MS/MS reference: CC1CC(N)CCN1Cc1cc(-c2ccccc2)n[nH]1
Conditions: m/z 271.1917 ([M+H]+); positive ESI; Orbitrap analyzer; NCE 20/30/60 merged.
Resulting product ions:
55.054:45[C4H7+] 56.049:30[C3H6N+] 98.096:364[C6H12N+] 127.054:32 128.062:462 129.070:354 145.065:107 155.060:58[C10H7N2+] 157.076:981[C10H9N2+] 254.165:999[C16H20N3+] 271.192:834[C16H23N4+]
